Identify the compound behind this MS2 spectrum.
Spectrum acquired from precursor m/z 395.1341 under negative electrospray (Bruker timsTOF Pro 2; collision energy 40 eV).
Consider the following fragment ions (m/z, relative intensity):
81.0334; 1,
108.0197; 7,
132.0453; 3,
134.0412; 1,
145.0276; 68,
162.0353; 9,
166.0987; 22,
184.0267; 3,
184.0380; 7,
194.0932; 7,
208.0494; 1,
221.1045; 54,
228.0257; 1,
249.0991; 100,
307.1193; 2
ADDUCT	[M-H]-
NEUTRAL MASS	396.1409
FORMULA	C18H19F3N4O3
SMILES	O=C(CNC(=O)c1ccccc1C(F)(F)F)Nc1cnn(CC2CCCO2)c1
